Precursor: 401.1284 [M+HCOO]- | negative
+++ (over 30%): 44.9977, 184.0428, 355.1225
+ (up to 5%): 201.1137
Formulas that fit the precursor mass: C15H24ClF3N2S (+0.3 ppm), C18H20N4O2S (-1.4 ppm), C15H18F2N4O4 (+1.6 ppm); 41 CHNOPSFCl formulas within 5 ppm
Write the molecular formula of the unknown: C18H20N4O2S
Molecular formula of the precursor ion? C19H21N4O4S-
Neutral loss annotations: CH2O2 (formic acid from the adduct) to 355.1225
Contained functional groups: nitrile; sulfonamide; benzene ring; pyridine; pyrrolidine
Elucidated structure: CN(C1CCN(c2ccc(C#N)nc2)C1)S(=O)(=O)Cc1ccccc1
Instrument: Orbitrap ID-X
Energy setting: NCE 15
